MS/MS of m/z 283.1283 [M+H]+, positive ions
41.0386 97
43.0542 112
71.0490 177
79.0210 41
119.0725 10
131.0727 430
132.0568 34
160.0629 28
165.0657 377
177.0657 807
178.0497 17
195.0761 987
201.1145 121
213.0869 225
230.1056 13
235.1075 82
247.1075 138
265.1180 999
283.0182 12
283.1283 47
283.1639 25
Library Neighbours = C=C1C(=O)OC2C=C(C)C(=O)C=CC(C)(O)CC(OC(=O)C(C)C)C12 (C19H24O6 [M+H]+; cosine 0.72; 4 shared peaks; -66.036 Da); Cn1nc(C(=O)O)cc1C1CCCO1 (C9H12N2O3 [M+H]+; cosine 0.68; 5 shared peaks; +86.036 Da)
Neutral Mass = 282.1216
Formula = C13H18N2O5
Class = Benzene and substituted derivatives
Groups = amide, alcohol, nitro, benzene ring
Smiles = c1cc(C(O)C(CO)NC(=O)C(C)C)ccc1[N+](=O)[O-]
Name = Corynecin III
Instrument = Orbitrap ID-X
Collision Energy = NCE 20
